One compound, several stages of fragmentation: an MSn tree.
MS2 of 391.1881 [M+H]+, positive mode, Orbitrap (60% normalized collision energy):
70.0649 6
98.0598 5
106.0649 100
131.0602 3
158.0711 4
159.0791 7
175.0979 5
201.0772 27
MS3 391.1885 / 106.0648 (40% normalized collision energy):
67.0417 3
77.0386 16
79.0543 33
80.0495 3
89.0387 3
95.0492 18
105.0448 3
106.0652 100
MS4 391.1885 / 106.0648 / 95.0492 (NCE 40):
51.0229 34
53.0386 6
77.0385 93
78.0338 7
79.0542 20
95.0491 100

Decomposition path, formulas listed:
C21H23N6O2+, minus C14H15N5O2 gives C7H8N+
Question: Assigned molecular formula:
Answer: C21H22N6O2
Question: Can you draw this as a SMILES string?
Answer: O=C(NCc1ccc(-n2ccnc2)nc1)Nc1ccc(CN2CCCC2=O)cc1
